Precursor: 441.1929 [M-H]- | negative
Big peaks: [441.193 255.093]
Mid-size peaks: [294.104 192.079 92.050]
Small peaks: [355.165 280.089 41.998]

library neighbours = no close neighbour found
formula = C23H27FN4O4
precursor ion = C23H26FN4O4-
fragments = 92.050 C6H6N-, 41.998 CNO-
smiles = Cc1[nH]c(C=C2C(=O)Nc3ccc(F)cc32)c(C)c1C(=O)NCC(O)CN1CCOCC1
instrument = Orbitrap ID-X
collision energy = NCE 45
